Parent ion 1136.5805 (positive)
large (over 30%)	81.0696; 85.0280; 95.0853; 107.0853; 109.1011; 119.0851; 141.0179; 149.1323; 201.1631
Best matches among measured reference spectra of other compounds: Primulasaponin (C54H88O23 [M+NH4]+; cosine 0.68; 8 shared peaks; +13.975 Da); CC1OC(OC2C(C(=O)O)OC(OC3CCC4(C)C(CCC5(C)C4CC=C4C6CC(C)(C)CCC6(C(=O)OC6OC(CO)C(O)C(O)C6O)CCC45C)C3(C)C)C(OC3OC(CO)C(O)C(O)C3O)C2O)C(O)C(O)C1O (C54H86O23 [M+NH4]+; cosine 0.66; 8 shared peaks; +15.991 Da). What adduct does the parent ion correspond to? [M+NH4]+. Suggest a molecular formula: C54H86O24. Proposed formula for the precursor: C54H90NO24+. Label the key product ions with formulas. 141.0179 C6H5O4+, 85.0280 C4H5O2+, 81.0696 C6H9+. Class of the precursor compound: Lipids and lipid-like molecules > Prenol lipids > Terpene glycosides. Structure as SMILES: CC1(C)CCC2(C(=O)OC3OC(CO)C(O)C(O)C3O)CCC3(C)C(=CCC4C5(C)CCC(OC6OC(C(=O)O)C(OC7OC(CO)C(O)C(O)C7O)C(O)C6OC6OC(CO)C(O)C(O)C6O)C(C)(C)C5CCC43C)C2C1. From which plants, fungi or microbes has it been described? Polyscias fruticosa. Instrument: Orbitrap ID-X. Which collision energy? 60% (normalized).
